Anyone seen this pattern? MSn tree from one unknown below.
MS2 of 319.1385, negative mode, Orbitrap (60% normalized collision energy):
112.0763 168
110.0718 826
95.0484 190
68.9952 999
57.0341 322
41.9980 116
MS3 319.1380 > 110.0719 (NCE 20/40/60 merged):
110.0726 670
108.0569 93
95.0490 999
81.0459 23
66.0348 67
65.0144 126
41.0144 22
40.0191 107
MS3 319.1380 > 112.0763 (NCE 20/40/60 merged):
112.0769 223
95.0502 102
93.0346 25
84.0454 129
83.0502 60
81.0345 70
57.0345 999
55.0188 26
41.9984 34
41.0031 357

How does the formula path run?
C13H18F3N4O2- -(C8H10F3NO2)-> C5H8N3-
C13H18F3N4O2- -(C7H8F3N3O)-> C6H10NO-
Question: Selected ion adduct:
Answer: [M-H]-
Question: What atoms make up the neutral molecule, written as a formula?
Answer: C13H19F3N4O2
Question: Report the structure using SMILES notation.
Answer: Cc1cc(NC(=O)N2CCCC(O)(C(F)(F)F)CC2)n(C)n1
